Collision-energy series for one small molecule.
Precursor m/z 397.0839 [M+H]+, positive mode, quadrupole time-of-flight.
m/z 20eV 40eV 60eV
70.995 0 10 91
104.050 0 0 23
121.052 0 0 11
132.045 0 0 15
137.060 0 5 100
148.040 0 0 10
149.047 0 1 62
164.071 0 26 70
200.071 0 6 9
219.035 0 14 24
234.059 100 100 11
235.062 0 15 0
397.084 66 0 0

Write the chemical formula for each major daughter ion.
137.060 C8H9O2+
Identify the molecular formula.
C18H15F3N2O3S
Proposed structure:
COc1cccc(-c2nc(Cn3cc(C(F)(F)F)ccc3=O)cs2)c1OC
